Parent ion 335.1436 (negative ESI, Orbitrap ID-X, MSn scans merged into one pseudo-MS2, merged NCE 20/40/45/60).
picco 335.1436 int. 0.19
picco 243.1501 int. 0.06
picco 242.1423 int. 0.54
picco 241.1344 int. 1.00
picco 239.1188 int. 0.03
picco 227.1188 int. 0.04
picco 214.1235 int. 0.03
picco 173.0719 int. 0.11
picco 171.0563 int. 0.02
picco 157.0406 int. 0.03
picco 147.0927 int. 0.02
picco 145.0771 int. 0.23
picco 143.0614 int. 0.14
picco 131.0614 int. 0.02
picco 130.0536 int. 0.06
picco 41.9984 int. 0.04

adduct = [M-H]-
formula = C17H24N2O3S
fragments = 242.1423 C15H18N2O-; 241.1344 C15H17N2O-; 145.0771 C9H9N2-
smiles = CCS(=O)(=O)N1CCCc2ccc(NC(=O)C3CCCC3)cc21
